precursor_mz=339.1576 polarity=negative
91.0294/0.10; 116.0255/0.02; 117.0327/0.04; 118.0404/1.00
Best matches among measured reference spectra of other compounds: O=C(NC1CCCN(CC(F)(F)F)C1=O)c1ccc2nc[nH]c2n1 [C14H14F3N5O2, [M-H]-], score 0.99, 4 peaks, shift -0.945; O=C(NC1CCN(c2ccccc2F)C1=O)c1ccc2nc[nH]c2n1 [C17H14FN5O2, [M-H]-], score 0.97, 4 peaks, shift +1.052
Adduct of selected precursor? [M-H]-
Exact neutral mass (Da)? 340.1648
So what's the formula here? C17H20N6O2
Major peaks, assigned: 118.0404 C6H4N3-; 91.0294 C5H3N2-
Connectivity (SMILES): Cn1nccc1C1OCCCC1CNC(=O)c1ccc2nc[nH]c2n1
Instrument: Bruker timsTOF Pro 2
Which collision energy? 60 eV
CCS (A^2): 195.6
